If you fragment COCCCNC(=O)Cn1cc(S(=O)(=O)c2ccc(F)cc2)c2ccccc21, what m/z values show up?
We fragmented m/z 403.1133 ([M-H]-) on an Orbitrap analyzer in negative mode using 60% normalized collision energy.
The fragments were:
63.962(2%); 93.034(2%); 95.030(66%); 111.025(2%); 128.050(2%); 139.019(2%); 158.991(100%); 274.033(6%)
